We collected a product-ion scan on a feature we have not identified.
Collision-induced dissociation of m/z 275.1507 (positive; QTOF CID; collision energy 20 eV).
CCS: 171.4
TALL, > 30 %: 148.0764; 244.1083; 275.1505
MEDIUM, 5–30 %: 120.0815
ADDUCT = [M+H]+
FORMULA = C14H18N4O2
SMILES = o1c(CCC)nnc1NCc1ccc(C(=O)NC)cc1
NAME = N-methyl-4-{[(5-propyl-1,3,4-oxadiazol-2-yl)amino]methyl}benzamide
